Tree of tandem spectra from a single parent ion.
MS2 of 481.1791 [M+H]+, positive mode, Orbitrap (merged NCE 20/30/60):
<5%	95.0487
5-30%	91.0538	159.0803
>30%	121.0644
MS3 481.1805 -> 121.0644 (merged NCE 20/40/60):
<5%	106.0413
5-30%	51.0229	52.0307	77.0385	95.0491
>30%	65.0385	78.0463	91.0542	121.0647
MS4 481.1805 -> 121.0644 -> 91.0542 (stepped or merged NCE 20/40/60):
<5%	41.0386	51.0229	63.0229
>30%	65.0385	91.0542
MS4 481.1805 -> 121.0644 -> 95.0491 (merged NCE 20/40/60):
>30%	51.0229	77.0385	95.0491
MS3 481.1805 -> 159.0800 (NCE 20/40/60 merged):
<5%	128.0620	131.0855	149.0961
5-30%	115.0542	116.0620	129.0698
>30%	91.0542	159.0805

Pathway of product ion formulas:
C26H29N2O5S+ -(C18H20N2O4S)-> C8H9O+ -(CH2O)-> C7H7+
C26H29N2O5S+ -(C18H20N2O4S)-> C8H9O+ -(C2H2)-> C6H7O+
C26H29N2O5S+ -(C15H18N2O4S)-> C11H11O+
formula	C26H28N2O5S
smiles	COc1cccc(CN(C(=O)c2cc(-c3ccc4c(c3)CCCC4)on2)C2CCS(=O)(=O)C2)c1
